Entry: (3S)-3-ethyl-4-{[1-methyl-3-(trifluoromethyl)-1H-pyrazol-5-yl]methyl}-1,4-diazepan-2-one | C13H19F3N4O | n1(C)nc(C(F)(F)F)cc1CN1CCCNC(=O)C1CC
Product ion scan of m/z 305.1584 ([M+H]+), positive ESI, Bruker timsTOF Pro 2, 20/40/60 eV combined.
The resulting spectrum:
strong (>30%): 163.049 [C6H6F3N2+] 234.122 [C10H15F3N3+]
medium (5-30%): 277.164 [C12H20F3N4+]
weak (<5%): 110.022
CCS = 170.0
